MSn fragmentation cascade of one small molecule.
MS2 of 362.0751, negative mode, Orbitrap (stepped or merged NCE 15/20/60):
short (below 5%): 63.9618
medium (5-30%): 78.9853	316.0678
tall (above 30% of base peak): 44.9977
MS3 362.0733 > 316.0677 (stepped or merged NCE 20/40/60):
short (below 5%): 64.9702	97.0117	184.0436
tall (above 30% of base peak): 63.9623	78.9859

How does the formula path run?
C14H20NO6S2- -(CH2O2)-> C13H18NO4S2-
adduct: [M+HCOO]-
formula: C13H19NO4S2
smiles: Cc1cccc(CS(=O)(=O)N2CCC(S(C)(=O)=O)C2)c1
